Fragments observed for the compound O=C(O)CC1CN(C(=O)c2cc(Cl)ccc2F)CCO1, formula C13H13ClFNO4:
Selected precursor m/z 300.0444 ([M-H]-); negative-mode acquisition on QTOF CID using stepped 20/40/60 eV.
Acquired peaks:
126.996  23, 128.992  91 <C6H3ClF->, 172.980  32, 172.985  7, 191.014  29
192.023  45, 206.038  100 <C11H9ClNO->, 207.008  8, 216.024  25 <C9H8ClFNO2->, 218.038  27 <C12H9ClNO->
236.048  70 <C12H11ClNO2->, 300.046  40 <C13H12ClFNO4->
CCS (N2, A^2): 166.8
